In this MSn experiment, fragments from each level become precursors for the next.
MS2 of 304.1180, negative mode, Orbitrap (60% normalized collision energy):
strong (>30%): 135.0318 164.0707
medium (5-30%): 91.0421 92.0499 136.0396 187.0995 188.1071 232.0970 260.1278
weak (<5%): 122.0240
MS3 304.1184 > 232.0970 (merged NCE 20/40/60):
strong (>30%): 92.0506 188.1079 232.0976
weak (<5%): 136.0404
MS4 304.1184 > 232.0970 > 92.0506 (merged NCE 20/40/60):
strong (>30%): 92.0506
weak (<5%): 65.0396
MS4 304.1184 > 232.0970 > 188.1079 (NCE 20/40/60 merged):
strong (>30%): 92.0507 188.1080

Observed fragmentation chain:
C16H18NO5- -(C3H4O2)-> C13H14NO3- -(C7H8O3)-> C6H6N-
C16H18NO5- -(C3H4O2)-> C13H14NO3- -(CO2)-> C12H14NO-
Q: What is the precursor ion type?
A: [M-H]-
Q: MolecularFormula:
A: C16H19NO5
Q: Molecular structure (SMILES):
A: CCOC(=O)c1ccc(NC(=O)C2CCC(C(=O)O)C2)cc1
